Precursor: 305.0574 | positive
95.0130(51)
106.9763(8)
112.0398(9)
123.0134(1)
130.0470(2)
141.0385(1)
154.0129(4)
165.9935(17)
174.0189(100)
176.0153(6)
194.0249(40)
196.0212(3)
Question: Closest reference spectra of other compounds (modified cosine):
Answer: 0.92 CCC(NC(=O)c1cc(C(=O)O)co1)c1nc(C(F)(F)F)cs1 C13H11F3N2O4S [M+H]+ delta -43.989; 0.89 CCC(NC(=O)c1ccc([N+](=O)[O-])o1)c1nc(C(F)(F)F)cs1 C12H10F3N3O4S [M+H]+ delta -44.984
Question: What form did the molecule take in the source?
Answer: [M+H]+
Question: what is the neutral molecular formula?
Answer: C12H11F3N2O2S
Question: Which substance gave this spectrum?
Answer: N-{1-[4-(trifluoromethyl)-1,3-thiazol-2-yl]propyl}furan-2-carboxamide
Question: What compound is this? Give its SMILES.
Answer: CCC(NC(=O)c1ccco1)c1nc(C(F)(F)F)cs1
Question: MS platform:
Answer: Bruker timsTOF Pro 2
Question: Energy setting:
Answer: 40 eV
Question: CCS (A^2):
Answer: 158.5
